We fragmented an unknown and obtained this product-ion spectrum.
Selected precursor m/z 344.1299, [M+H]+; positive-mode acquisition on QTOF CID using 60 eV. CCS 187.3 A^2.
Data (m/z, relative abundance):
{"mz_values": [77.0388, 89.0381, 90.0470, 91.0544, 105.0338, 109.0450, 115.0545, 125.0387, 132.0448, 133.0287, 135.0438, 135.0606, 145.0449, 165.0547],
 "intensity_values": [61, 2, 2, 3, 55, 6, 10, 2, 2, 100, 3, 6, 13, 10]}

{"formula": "C19H18FNO4", "groups": "carboxylic acid; amide; methoxy; benzene ring; aryl fluoride", "smiles": "O=C(O)c1cc(CNC(=O)C2CC2c2ccc(F)cc2)ccc1OC"}
